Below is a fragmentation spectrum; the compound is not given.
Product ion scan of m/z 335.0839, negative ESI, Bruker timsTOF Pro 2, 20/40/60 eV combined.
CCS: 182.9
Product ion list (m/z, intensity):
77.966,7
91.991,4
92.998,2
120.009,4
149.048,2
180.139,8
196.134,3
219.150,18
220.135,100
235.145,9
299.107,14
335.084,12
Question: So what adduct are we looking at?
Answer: [M-H]-
Question: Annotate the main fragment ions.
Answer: 299.107 C13H19N2O4S-; 220.135 C13H18NO2-; 77.966 NO2S-
Question: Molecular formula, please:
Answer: C13H21ClN2O4S
Question: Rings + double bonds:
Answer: 4
Question: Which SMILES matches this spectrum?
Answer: CCC(CC)CN(CC)C(=O)c1cc(S(N)(=O)=O)c(Cl)o1
